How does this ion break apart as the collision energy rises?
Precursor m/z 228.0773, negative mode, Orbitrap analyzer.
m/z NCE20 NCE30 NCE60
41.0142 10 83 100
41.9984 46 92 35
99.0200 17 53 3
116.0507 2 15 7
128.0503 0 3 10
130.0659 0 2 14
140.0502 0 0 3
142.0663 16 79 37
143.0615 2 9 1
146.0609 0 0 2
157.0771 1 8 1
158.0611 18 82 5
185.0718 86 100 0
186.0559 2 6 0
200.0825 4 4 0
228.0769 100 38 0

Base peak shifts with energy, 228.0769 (C12H10N3O2-) first, then 41.0142 (CHN2-) at the top of the ramp.
Q: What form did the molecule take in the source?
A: [M-H]-
Q: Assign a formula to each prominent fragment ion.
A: 185.0718 C11H9N2O-, 158.0611 C10H8NO-, 142.0663 C10H8N-, 130.0659 C9H8N-, 128.0503 C9H6N-, 116.0507 C8H6N-, 99.0200 C3H3N2O2-, 41.9984 CNO-
Q: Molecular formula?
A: C12H11N3O2
Q: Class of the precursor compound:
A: Indoles
Q: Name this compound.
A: (5R)-2-imino-5-(1H-indol-3-ylmethyl)-5H-1,3-oxazol-4-ol
Q: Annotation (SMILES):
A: NC1=NC(=O)C(Cc2c[nH]c3ccccc23)O1
Q: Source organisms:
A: Streptomyces griseus
